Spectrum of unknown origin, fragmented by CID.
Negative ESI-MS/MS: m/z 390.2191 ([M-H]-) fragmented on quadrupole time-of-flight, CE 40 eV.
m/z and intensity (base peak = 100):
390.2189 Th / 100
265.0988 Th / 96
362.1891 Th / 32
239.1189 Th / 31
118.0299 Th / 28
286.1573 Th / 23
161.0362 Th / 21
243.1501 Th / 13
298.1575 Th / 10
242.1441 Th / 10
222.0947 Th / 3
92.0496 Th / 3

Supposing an [M-H]- ion, M works out to 390.2191 + 1.0073 = 391.2264 Da.
formula_candidates=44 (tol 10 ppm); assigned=C24H29N3O2; error=+1.0 ppm; rdbe=12
Product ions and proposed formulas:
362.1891 C22H24N3O2-, loss of ethylene (C2H4)
298.1575 C17H20N3O2-, loss of toluene (C7H8)
286.1573 C16H20N3O2-, loss of C8H8
265.0988 C16H13N2O2-, loss of C8H15N
243.1501 C15H19N2O-, loss of C9H9NO
242.1441 C15H18N2O-, loss of C9H10NO
239.1189 C15H15N2O-, loss of C9H13NO
161.0362 C8H5N2O2-, loss of C16H23N
118.0299 C7H4NO-, loss of C17H24N2O
Assigned: 3-cyclobutyl-N-{4-[(2-phenylethyl)carbamoyl]phenyl}pyrrolidine-1-carboxamide / C24H29N3O2 / c1cc(NC(=O)N2CCC(C3CCC3)C2)ccc1C(=O)NCCc1ccccc1
